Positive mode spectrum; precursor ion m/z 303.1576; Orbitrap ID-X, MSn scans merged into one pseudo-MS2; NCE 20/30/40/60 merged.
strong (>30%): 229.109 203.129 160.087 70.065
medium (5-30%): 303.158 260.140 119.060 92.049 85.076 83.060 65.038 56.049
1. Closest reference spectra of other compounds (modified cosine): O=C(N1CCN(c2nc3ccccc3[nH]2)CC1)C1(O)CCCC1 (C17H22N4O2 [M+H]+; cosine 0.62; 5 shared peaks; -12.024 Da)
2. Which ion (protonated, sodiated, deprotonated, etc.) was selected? [M+H]+
3. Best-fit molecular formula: C14H18N6O2
4. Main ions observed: 85.076 C4H9N2+; 83.060 C4H7N2+; 70.065 C4H8N+
5. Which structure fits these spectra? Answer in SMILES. CCOC(=O)N1CCN(c2nnnn2-c2ccccc2)CC1
